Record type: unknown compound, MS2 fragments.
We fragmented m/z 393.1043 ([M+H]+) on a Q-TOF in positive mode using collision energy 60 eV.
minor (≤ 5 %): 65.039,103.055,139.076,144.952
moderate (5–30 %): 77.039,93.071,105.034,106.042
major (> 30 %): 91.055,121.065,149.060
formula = C19H21ClN2O3S
smiles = C1(C)(NC(=O)c2cc(Cl)cs2)CCN(C(=O)c2ccc(C)c(OC)c2)C1
